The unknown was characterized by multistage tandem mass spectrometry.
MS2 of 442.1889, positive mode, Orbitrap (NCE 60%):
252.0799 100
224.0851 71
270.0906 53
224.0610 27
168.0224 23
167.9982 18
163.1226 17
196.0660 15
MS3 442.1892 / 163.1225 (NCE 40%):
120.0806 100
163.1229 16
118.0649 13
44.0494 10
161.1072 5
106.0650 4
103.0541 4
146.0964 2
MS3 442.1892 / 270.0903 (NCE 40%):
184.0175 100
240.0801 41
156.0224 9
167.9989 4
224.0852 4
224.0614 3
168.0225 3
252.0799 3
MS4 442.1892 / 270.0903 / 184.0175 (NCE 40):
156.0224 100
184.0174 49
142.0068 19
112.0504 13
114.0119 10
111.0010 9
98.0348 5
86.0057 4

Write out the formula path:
C22H28N5O3S+, minus C12H13N3O3S gives C10H15N2+
- Precursor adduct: [M+H]+
- Empirical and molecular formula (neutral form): C22H27N5O3S
- Structure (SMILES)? CC(C)CN1C(=O)CSc2cnn(CC(=O)N3CCN(c4ccccc4)CC3)c(=O)c21
